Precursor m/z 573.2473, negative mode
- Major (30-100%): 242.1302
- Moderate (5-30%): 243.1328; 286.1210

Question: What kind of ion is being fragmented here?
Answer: [2M-H]-
Question: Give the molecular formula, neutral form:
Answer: C15H17N3O3
Question: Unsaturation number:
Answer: 9
Question: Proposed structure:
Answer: CC(C)C(=O)NCc1cccc(-n2ccc(C(=O)O)n2)c1
Question: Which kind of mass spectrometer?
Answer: Bruker timsTOF Pro 2
Question: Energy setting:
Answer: 40 eV
Question: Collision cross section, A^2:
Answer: 234.0
